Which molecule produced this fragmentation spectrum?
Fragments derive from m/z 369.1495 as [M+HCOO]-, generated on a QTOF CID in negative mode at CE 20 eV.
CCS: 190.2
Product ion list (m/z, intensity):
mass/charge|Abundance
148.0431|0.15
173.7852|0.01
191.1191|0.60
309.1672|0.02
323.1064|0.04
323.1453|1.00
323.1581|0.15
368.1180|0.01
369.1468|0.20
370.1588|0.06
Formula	C16H24N2O3S
Groups	sulfone; urea; benzene ring
Smiles	Cc1cccc(C(C)CNC(=O)NCC2CCCS2(=O)=O)c1
